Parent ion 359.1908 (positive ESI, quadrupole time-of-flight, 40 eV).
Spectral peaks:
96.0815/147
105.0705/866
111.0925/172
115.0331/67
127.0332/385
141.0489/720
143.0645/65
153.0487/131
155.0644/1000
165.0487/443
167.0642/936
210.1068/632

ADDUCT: [M+H]+
FORMULA: C19H26N4OS
SMILES: Cc1ccc(CNC(=O)CN2CCCN(c3nc(C)cs3)CC2)cc1
